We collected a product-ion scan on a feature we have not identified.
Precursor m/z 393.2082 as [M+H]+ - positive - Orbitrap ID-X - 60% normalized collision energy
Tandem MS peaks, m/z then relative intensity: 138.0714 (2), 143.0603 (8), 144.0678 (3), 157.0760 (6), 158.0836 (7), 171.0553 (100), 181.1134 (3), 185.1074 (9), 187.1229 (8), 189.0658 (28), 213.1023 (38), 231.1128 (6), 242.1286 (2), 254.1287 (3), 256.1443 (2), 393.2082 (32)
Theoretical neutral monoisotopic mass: 392.2012. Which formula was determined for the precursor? C23H26FN4O+. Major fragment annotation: 213.1023 C13H13N2O+; 187.1229 C12H15N2+; 185.1074 C12H13N2+; 171.0553 C10H7N2O+; 143.0603 C9H7N2+. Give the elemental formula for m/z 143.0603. C9H7N2+. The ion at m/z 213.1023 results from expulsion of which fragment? C10H13FN2. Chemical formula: C23H25FN4O. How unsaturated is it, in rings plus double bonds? 13. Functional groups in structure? amide, aniline nitrogen, benzene ring, pyridine, piperazine, aryl fluoride. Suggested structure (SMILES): CCCn1cc(-c2ccncc2)cc1C(=O)N1CCN(c2ccc(F)cc2)CC1. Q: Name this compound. 1-(4-FLUOROPHENYL)-4-[1-PROPYL-4-(PYRIDIN-4-YL)-1H-PYRROLE-2-CARBONYL]PIPERAZINE.
